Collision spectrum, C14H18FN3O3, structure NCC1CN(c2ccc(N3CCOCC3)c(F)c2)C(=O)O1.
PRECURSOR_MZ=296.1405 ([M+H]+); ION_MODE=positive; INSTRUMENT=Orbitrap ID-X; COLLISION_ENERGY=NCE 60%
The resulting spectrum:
m/z:56.0494 | i:100 | label:C3H6N+
m/z:123.0478 | i:17 | label:C7H6FN+
m/z:135.0478 | i:51 | label:C8H6FN+
m/z:136.0557 | i:21 | label:C8H7FN+
m/z:137.0635 | i:20 | label:C8H8FN+
m/z:138.0588 | i:17 | label:C7H7FN2+
m/z:148.0557 | i:22 | label:C9H7FN+
m/z:151.0666 | i:23 | label:C8H8FN2+
m/z:153.0822 | i:21 | label:C8H10FN2+
m/z:165.0823 | i:40 | label:C9H10FN2+
m/z:179.0980 | i:18 | label:C10H12FN2+
m/z:181.0898 | i:18 | label:C10H12FNO+
